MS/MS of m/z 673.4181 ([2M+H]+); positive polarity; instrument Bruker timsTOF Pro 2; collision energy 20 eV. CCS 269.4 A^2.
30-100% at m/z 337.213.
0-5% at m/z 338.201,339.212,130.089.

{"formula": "C18H28N2O4"}
